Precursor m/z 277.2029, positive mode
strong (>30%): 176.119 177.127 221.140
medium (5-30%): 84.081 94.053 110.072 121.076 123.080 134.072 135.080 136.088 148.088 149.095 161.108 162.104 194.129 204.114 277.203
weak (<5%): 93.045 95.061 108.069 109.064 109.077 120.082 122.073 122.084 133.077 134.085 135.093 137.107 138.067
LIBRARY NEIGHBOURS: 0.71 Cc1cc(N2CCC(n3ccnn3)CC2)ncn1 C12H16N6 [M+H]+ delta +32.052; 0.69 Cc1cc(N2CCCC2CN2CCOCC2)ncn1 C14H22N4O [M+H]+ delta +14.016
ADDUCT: [M+H]+
FORMULA: C15H24N4O
FRAGMENTS: 221.140 C11H17N4O+, 176.119 C10H14N3+, 148.088 C8H10N3+
NEUTRAL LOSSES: C4H8 (butene) to 221.140
RDBE: 6
SMILES: C(C)(C)(C)NC(=O)C1CCCCN1c1ccnc(C)n1
INSTRUMENT: Bruker timsTOF Pro 2
COLLISION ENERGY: 40 eV
CCS: 169.6
